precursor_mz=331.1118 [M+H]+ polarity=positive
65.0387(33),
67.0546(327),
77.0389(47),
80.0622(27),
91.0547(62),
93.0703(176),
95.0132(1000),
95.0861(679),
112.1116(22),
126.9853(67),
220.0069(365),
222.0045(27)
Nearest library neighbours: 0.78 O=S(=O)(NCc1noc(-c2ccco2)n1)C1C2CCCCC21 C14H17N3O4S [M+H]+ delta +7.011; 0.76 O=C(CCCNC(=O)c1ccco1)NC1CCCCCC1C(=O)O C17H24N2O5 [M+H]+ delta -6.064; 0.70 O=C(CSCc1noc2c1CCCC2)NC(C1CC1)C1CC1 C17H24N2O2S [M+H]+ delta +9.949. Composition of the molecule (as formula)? C17H18N2O3S. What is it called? N-{5-[(dicyclopropylmethyl)carbamoyl]thiophen-2-yl}furan-2-carboxamide. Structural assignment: O=C(Nc1ccc(C(=O)NC(C2CC2)C2CC2)s1)c1ccco1. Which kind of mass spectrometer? Bruker timsTOF Pro 2. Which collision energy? 40 eV. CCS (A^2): 180.2.
